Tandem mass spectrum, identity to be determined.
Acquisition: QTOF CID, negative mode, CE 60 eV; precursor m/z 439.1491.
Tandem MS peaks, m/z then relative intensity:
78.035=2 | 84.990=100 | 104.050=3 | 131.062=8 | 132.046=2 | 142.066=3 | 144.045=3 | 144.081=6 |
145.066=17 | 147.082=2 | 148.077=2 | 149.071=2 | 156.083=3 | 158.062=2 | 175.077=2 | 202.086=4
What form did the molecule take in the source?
[M+HCOO]-
Assigned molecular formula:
C20H21F3N2O3
What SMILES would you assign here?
O=C(CCc1ccncc1)NC1(c2cccc(OC(F)(F)F)c2)CCOCC1
